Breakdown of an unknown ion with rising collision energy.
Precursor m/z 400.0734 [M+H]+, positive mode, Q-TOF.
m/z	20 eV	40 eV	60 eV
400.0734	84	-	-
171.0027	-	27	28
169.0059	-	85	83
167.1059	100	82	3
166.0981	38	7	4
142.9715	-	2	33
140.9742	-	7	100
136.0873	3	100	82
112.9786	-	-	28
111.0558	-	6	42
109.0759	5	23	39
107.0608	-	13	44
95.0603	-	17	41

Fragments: 169.0059 C6H5N2O2S+; 166.0981 C8H12N3O+; 140.9742 C6H2ClO2+; 136.0873 C7H10N3+; 112.9786 C5H2ClO+; 111.0558 C5H7N2O+; 109.0759 C6H9N2+; 107.0608 C6H7N2+
Formula: C16H18ClN3O5S
Name: 4-[(7-chloro-2,3-dihydro-1,4-benzodioxin-6-yl)sulfonyl]-2-(1-methyl-1H-pyrazol-4-yl)morpholine
Smiles: Cn1cc(C2CN(S(=O)(=O)c3cc4c(cc3Cl)OCCO4)CCO2)cn1
